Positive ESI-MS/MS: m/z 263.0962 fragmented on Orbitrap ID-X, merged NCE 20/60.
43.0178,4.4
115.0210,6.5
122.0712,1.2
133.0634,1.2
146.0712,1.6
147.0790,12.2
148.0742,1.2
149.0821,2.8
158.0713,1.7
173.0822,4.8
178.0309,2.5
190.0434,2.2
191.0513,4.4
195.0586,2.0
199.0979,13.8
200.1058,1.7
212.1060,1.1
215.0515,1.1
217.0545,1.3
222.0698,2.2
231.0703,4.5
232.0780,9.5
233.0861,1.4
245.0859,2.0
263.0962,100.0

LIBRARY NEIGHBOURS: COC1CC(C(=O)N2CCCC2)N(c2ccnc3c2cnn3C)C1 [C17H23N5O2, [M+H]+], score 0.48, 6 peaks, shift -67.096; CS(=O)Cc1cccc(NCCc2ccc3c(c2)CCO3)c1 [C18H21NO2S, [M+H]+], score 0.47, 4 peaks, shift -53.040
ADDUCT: [M+H]+
CANDIDATE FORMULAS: C6H13F3N4O4 (+0.1 ppm), C12H14N4OS (+0.3 ppm), C10H16FN2O3P (+2.5 ppm); 11 CHNOPSFCl formulas within 5 ppm
FORMULA: C12H14N4OS
FRAGMENTS: 232.0780 C11H12N4S+; 231.0703 C11H11N4S+; 199.0979 C11H11N4+; 115.0210 C5H7OS+; 43.0178 C2H3O+
SMILES: CC1=C(CCO)SC2=Nc3nc(C)ncc3CN21
NAME: Thiochrome
